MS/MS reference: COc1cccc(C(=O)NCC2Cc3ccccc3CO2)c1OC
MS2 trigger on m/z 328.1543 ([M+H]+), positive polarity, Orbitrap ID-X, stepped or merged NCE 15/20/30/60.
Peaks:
strong (>30%): 122.0361 165.0545 328.1541
medium (5-30%): 121.0282 150.0310
weak (<5%): 79.0540 95.0489 109.0646 168.0418
